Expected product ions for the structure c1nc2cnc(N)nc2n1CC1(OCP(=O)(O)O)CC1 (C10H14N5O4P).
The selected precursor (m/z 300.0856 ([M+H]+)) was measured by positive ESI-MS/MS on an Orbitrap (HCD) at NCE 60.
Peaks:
STRONG: 71.0488 [C4H7O+], 136.0615 [C5H6N5+] | MEDIUM: 53.0384 [C4H5+], 64.9784 [H2O2P+], 109.0506, 112.9995 [CH6O4P+] | WEAK: 43.0177, 94.0396, 137.0455
